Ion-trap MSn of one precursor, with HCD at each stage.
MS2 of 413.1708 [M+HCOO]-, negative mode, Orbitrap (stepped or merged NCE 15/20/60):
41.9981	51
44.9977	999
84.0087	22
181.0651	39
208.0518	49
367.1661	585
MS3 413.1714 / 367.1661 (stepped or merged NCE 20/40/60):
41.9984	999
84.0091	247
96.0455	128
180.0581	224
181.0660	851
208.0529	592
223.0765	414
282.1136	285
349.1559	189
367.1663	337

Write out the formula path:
C22H25N2O6-, minus CH2O2 gives C21H23N2O4-
FORMULA: C21H24N2O4
SMILES: COc1ccc(-c2ccccc2C)c(C(=O)N2CC(O)C(CC(N)=O)C2)c1
NAME: rac-2-[(3R,4S)-4-hydroxy-1-{4-methoxy-2'-methyl-[1,1'-biphenyl]-2-carbonyl}pyrrolidin-3-yl]acetamide
